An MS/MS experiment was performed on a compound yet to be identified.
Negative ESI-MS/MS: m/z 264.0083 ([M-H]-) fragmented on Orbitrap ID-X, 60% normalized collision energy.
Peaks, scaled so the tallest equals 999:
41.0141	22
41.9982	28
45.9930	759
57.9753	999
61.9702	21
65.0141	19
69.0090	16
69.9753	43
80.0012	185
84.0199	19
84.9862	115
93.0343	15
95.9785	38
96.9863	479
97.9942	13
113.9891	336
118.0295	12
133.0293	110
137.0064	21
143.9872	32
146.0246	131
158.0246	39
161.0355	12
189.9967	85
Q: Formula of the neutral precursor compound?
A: C10H7N3O4S
Q: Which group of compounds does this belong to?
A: Benzoic acids and derivatives
Q: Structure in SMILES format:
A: O=C(Nc1ncc([N+](=O)[O-])s1)c1ccccc1O
Q: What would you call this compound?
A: Tizoxanide
